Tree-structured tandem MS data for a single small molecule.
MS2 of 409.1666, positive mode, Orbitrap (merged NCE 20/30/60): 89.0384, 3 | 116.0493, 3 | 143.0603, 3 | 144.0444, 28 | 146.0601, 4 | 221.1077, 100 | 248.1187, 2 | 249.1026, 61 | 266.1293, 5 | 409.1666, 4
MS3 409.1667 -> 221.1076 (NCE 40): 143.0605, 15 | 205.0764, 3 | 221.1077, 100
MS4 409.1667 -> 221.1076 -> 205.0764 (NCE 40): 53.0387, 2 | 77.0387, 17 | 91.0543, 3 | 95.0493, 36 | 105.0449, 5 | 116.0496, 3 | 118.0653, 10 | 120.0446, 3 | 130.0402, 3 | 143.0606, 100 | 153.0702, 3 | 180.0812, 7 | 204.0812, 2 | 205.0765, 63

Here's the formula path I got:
C25H21N4O2+ -(C10H8N2O2)-> C15H13N2+ -(CH4)-> C14H9N2+
- Adduct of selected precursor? [M+H]+
- Neutral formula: C25H20N4O2
- So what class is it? Carboxylic acids and derivatives / Amino acids, peptides, and analogues
- Name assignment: Devazepide
- Write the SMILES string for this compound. CN1C(=O)C(NC(=O)c2cc3ccccc3[nH]2)N=C(c2ccccc2)c2ccccc21
